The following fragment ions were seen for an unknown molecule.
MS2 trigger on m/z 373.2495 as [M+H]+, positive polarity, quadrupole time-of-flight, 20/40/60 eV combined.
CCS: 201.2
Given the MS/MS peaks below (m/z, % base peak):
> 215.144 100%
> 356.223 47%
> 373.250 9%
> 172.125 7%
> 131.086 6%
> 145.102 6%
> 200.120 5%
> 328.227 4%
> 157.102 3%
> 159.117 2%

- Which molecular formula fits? C22H32N2O3
- Enter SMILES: CC1(C)CCC(C)(C)c2cc(C(=O)NCC3(C(N)=O)CCOCC3)ccc21
